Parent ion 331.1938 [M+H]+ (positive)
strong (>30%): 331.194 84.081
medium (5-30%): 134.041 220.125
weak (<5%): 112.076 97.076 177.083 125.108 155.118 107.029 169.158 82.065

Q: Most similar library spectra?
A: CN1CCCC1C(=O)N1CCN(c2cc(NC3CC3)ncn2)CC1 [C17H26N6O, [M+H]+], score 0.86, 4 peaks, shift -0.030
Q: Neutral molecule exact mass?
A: 330.1856
Q: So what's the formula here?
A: C18H23FN4O
Q: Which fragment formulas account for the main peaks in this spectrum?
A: 220.125 C12H15FN3+, 134.041 C8H5FN+, 112.076 C6H10NO+, 97.076 C5H9N2+, 84.081 C5H10N+
Q: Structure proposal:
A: N#Cc1ccc(CN2CCN(C3CCCCNC3=O)CC2)cc1F
Q: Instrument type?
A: Bruker timsTOF Pro 2
Q: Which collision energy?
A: 20/40/60 eV combined
Q: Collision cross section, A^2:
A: 185.6
